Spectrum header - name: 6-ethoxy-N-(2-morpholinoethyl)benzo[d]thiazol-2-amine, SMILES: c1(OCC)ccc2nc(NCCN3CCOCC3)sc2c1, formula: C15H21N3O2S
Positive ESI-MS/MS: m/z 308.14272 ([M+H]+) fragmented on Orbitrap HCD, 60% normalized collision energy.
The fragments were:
42.03362 (7), 70.06473 (30), 84.08034 (12), 86.09608 (4), 91.05379 (3), 108.04394 (3), 114.09095 (100), 139.04996 (4), 152.01616 (6), 165.01189 (2), 166.03202 (10), 192.03506 (16), 193.04294 (68), 221.07455 (31)
